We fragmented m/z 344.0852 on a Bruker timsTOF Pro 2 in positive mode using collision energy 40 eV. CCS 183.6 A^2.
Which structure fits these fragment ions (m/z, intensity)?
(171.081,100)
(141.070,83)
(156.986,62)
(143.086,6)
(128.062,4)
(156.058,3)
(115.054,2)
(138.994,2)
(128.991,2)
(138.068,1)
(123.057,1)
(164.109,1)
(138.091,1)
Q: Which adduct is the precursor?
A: [M+H]+
Q: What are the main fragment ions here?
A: 171.081 C12H11O+; 156.986 C7H3ClFO+; 141.070 C11H9+; 128.062 C10H8+
Q: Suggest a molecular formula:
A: C19H15ClFNO2
Q: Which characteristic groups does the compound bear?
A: amide, methoxy, benzene ring, aryl fluoride, aryl chloride
Q: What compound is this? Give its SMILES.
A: COc1ccc2ccccc2c1CNC(=O)c1ccc(F)cc1Cl
